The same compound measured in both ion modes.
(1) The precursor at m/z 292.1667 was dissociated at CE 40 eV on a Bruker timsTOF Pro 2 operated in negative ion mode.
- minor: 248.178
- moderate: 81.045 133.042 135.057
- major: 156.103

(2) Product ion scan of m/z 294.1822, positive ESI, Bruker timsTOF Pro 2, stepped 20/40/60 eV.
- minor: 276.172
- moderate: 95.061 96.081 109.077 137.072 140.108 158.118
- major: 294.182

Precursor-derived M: 293.1740 from 292.1667 as [M-H]-, 293.1749 from 294.1822 as [M+H]+.
Question: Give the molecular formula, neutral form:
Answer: C15H23N3O3
Question: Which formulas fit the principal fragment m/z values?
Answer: from the [M-H]- precursor, 156.103 C8H14NO2-; 135.057 C7H7N2O-; 133.042 C7H5N2O-; 81.045 C4H5N2-
Question: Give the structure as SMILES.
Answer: Cn1nccc1CCC(=O)N1CCCC(CCC(=O)O)C1
